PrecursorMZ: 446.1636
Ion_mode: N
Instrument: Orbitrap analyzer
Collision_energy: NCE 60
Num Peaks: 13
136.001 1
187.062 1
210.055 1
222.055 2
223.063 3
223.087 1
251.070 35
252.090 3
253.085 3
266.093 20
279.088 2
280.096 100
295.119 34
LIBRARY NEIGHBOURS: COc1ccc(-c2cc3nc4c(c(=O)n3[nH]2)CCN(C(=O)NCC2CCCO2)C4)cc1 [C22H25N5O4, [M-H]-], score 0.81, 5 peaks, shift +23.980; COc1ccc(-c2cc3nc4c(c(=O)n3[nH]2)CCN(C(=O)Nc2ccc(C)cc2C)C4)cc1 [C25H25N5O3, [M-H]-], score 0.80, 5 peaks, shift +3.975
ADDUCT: [M-H]-
FORMULA: C24H22FN5O3
SMILES: N1(C(=O)NCc2cccc(F)c2)CCc2nc3cc(-c4ccc(OC)cc4)[nH]n3c(=O)c2C1
